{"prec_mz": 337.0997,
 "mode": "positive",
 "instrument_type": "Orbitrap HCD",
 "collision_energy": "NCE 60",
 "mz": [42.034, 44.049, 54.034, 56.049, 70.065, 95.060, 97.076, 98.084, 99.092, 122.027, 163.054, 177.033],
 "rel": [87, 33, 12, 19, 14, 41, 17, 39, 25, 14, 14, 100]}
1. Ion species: [M+H]+
2. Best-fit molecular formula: C11H20N4O4S2
3. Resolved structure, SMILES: Cc1nc(S(=O)(=O)N2CCCN(S(C)(=O)=O)CC2)cn1C
